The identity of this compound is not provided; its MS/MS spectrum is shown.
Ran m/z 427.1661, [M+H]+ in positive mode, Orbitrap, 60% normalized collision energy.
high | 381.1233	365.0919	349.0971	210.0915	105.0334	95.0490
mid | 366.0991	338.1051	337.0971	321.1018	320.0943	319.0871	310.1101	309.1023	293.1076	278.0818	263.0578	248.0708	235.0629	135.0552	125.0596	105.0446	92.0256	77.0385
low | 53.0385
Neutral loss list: C2H6O (ethanol) to 381.1233. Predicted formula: C26H22N2O4. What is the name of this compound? ethyl 4-benzoyl-1-(3-methoxyphenyl)-5-phenyl-1H-pyrazole-3-carboxylate. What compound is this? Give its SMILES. CCOC(=O)c1nn(-c2cccc(OC)c2)c(-c2ccccc2)c1C(=O)c1ccccc1.
